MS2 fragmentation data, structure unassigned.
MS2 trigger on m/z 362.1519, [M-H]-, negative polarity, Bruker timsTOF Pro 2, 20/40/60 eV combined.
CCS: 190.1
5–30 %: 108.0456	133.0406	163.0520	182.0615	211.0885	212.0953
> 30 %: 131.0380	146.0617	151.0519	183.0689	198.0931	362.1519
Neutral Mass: 363.1583
Precursor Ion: C21H20N3O3-
Fragments: 212.0953 C13H12N2O-; 211.0885 C13H11N2O-; 198.0931 C13H12NO-; 183.0689 C12H9NO-; 163.0520 C8H7N2O2-; 151.0519 C7H7N2O2-; 146.0617 C9H8NO-; 131.0380 C8H5NO-
Formula: C21H21N3O3
Rdbe: 13
Groups: amide, methoxy, benzene ring, pyridine, indole
Smiles: COc1ccc2[nH]cc(C3=CCN(C(=O)c4ccc(C)[nH]c4=O)CC3)c2c1
